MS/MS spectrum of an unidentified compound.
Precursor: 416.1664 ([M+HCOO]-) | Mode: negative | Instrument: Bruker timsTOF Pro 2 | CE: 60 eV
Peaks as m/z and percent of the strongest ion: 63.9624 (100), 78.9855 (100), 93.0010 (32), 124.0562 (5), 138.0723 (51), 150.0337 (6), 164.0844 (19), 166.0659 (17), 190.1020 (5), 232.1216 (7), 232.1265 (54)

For [M+HCOO]- the neutral molecule weighs 416.1664 - 44.9982 = 371.1682.
67 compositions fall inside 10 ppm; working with C17H26FN3O3S (+0.8 ppm; RDBE 6).
What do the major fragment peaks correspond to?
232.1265 C13H15FN3-, loss of C5H12O5S
190.1020 C7H16N3OS-, loss of C11H11FO4
138.0723 C8H9FN-, loss of C10H18N2O5S
124.0562 C7H7FN-, loss of C11H20N2O5S
93.0010 C2H5O2S-, loss of C16H22FN3O3
78.9855 CH3O2S-, loss of C17H24FN3O3
63.9624 O2S-, loss of C18H27FN3O3
Match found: C17H26FN3O3S / CCS(=O)(=O)CCNC(=O)NC1CCCN(c2ccc(F)cc2C)C1
